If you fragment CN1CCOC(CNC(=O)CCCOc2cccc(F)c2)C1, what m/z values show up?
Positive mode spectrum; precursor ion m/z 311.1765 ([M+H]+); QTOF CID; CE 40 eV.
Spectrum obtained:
above 30% of base peak | 131.119, 114.092
5-30% | 125.040, 102.092, 100.076, 88.076, 86.097, 72.081, 71.050, 70.066, 69.034
below 5% | 113.040, 112.076, 96.081
